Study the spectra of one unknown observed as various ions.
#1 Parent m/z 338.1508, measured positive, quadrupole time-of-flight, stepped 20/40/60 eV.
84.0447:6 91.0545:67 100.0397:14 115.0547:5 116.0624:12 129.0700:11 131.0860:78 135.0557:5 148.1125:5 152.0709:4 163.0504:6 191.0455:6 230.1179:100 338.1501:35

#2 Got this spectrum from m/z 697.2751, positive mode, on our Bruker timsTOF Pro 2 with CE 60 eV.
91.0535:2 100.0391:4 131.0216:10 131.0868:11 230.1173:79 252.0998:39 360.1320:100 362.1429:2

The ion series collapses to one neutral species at 337.1435 from 338.1508 as [M+H]+, 337.1429 from 697.2751 as [2M+Na]+.
{"formula": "C19H19N3O3", "fragments": "from the [2M+Na]+ precursor, 360.1320 C19H19N3NaO3+; 131.0868 C10H11+; 131.0216 C5H4N2NaO+", "smiles": "O=C(CCc1nc(-c2ccoc2)no1)N1CCC(c2ccccc2)C1"}
